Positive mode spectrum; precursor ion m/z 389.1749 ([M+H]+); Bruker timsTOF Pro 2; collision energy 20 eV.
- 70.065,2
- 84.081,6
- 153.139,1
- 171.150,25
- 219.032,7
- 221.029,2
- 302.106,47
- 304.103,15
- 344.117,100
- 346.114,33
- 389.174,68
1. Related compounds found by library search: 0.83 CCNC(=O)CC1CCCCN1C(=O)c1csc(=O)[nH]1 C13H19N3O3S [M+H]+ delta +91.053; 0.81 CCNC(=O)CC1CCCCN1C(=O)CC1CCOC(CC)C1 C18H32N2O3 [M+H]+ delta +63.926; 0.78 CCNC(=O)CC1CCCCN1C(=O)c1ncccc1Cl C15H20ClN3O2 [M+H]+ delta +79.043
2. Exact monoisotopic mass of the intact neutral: 388.1666
3. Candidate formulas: C20H25ClN4O2 (+2.6 ppm), C26H20N4 (-3.0 ppm), C15H30FO8P (+3.6 ppm), C15H25ClF4N4O (+6.0 ppm), C21H20N6O2 (+7.3 ppm); 105 CHNOPSFCl formulas within 10 ppm
4. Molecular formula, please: C20H25ClN4O2
5. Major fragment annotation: 344.117 C18H19ClN3O2+, 302.106 C16H17ClN3O+, 219.032 C11H8ClN2O+, 171.150 C9H19N2O+, 84.081 C5H10N+
6. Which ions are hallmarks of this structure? 84.081 = tetrahydropyridinium (piperidine type)
7. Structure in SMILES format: CCNC(=O)CC1CCCCN1C(=O)c1nc(-c2cccc(Cl)c2)[nH]c1C
